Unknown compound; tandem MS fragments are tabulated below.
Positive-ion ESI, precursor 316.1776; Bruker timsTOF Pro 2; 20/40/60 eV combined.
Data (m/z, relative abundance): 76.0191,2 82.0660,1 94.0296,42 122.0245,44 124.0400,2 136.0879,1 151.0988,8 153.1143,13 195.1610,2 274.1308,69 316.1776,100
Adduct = [M+H]+
Formula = C16H21N5O2
Smiles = CC(C)n1cnnc1C1CCN(C(=O)c2cncc(O)c2)CC1
Name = 5-{4-[4-(propan-2-yl)-4H-1,2,4-triazol-3-yl]piperidine-1-carbonyl}pyridin-3-ol
